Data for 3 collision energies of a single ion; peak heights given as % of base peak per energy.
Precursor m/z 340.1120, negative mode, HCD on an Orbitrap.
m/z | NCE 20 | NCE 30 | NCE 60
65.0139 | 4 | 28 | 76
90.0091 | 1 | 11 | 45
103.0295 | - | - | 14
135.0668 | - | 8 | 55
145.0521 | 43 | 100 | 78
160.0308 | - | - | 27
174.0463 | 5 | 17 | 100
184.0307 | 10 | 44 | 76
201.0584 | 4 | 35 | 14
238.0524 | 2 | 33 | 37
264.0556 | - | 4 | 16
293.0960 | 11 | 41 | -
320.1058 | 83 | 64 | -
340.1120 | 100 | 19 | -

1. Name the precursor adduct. [M-H]-
2. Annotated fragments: 320.1058 C16H11FN7-, 293.0960 C15H10FN6-, 264.0556 C13H5FN6-, 184.0307 C10H3FN3-, 135.0668 C6H7N4-, 103.0295 C6H3N2-, 90.0091 C4N3-
3. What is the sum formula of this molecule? C16H13F2N7
4. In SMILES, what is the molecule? CCc1nn(-c2cc(Nc3c(F)cccc3F)ncn2)c(N)c1C#N
